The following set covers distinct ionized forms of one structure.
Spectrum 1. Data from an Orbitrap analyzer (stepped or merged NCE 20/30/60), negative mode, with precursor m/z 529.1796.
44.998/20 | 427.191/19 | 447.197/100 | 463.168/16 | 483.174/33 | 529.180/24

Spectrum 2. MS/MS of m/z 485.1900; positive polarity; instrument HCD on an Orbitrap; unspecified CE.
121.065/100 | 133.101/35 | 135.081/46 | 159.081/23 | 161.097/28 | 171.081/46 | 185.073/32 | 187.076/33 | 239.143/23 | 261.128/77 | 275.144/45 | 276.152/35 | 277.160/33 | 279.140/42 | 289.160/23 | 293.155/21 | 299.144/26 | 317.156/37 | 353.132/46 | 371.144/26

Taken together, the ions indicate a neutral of 484.1814 from 529.1796 as [M+HCOO]-; 484.1827 from 485.1900 as [M+H]+.
{"formula": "C25H31ClF2O5", "fragments": "from the [M+H]+ precursor, 353.132 C16H24ClF2O4+; 261.128 C16H18FO2+; 171.081 C12H11O+; 135.081 C9H11O+; 121.065 C8H9O+", "class": "Steroids and steroid derivatives / Pregnane steroids", "smiles": "CCC(=O)OC1(C(=O)CCl)C(C)CC2C3CC(F)C4=CC(=O)C=CC4(C)C3(F)C(O)CC21C", "name": "Halobetasol propionate"}
